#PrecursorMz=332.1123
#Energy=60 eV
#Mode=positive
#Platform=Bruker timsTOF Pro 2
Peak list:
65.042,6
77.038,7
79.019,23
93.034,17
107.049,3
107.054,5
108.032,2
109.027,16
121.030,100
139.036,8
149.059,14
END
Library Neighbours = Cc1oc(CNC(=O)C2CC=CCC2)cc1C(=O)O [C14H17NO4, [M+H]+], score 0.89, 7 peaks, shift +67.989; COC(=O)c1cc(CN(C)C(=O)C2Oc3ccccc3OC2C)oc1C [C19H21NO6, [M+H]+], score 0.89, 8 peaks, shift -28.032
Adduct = [M+H]+
Formula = C17H17NO6
Smiles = Cc1oc(CNC(=O)C2Oc3ccccc3OC2C)cc1C(=O)O
